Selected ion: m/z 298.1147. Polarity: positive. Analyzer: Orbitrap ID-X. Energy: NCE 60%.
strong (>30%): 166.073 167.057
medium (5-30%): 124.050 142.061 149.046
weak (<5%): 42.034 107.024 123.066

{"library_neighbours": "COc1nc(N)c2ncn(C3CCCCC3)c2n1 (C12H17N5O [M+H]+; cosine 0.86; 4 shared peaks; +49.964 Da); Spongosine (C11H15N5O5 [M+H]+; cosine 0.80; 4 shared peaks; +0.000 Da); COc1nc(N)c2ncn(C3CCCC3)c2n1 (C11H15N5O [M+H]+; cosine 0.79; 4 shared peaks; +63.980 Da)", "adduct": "[M]+", "formula": "C11H16N5O5+", "fragments": "166.073 C6H8N5O+, 149.046 C6H5N4O+", "class": "Nucleosides, nucleotides, and analogues > Purine nucleosides", "groups": "alcohol, imidazole, pyrimidine", "smiles": "Cn1c[n+](C2OC(CO)C(O)C2O)c2[nH]c(N)nc(=O)c21"}
